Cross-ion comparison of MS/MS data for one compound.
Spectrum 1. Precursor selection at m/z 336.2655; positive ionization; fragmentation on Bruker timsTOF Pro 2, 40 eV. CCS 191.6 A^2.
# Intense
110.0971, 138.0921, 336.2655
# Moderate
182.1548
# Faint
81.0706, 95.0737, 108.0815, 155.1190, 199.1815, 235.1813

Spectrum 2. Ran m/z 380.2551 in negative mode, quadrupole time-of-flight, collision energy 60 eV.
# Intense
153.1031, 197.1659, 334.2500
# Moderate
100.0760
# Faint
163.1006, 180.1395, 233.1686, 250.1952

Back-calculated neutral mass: 335.2582 from 336.2655 as [M+H]+, 335.2569 from 380.2551 as [M+HCOO]-.
Q: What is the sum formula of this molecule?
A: C19H33N3O2
Q: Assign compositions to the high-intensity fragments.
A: from the [M+HCOO]- precursor, 334.2500 C19H32N3O2-; 197.1659 C11H21N2O-; 153.1031 C8H13N2O-; 100.0760 C5H10NO-
Q: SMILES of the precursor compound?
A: CC(C)(C)C(=O)NC1CCCC1CNC(=O)C1CN2CCC1CC2
